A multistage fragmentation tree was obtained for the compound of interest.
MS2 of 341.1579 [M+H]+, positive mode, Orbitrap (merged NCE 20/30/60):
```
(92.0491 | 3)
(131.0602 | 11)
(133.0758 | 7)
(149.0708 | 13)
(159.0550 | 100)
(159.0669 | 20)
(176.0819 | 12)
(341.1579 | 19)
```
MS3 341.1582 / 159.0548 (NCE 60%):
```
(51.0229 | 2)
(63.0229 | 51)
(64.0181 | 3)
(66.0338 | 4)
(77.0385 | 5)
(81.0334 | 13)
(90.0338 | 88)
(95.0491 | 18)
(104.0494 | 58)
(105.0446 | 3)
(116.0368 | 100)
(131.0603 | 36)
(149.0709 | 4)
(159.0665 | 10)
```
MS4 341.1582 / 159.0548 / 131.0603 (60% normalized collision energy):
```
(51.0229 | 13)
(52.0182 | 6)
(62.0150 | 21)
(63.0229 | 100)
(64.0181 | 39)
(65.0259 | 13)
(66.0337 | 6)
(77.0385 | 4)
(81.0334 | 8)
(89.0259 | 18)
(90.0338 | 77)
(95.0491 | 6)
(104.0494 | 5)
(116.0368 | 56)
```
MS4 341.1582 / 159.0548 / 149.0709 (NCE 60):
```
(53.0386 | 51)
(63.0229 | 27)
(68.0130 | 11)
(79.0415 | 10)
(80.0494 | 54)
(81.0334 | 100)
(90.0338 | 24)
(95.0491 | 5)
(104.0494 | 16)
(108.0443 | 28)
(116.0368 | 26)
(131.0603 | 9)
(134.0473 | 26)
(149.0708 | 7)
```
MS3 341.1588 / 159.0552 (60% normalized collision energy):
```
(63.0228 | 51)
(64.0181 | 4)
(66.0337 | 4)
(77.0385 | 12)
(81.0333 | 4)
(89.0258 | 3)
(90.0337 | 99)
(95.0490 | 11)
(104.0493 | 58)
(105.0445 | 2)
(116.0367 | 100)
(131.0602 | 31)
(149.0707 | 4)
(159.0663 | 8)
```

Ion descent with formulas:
C16H20F3N4O+, minus C7H13F3N2 gives C9H7N2O+, minus CO gives C8H7N2+
Q: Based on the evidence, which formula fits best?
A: C16H19F3N4O
Q: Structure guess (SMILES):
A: n1(C)cnc2cc(C(=O)NC3CCN(CC(F)(F)F)CC3)ccc21
